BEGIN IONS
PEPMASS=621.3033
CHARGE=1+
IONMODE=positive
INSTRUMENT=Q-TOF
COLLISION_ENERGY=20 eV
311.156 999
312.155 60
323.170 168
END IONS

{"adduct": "[2M+H]+", "formula": "C16H20F2N2O2", "rdbe": "7", "smiles": "CC(C)C1C(=O)NCCN1C(=O)CCc1cc(F)ccc1F"}
